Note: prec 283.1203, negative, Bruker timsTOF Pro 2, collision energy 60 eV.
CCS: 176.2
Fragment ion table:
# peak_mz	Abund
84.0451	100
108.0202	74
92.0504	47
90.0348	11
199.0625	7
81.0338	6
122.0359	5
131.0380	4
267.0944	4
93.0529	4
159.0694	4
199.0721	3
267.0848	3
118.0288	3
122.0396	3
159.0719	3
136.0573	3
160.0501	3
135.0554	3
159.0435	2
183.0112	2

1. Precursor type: [M-H]-
2. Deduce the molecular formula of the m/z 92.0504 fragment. C6H6N-
3. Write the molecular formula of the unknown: C15H16N4O2
4. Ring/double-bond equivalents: 10
5. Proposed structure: Cn1ccc(NC(=O)c2cccc(NC(=O)C3CC3)c2)n1
6. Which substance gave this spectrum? 3-cyclopropaneamido-N-(1-methyl-1H-pyrazol-3-yl)benzamide
